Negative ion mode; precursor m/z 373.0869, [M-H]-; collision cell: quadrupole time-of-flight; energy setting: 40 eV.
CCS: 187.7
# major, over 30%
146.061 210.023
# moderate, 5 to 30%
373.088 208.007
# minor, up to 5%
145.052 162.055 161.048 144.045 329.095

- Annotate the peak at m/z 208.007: C9H6NO3S-
- What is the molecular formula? C18H18N2O5S
- how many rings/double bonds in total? 11
- What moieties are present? carboxylic acid, lactam, aniline nitrogen, sulfonamide, benzene ring
- What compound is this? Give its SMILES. CCc1ccc(C(=O)O)cc1NS(=O)(=O)c1ccc2c(c1)CCC(=O)N2
- What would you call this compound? 4-ethyl-3-(2-oxo-1,2,3,4-tetrahydroquinoline-6-sulfonamido)benzoic acid
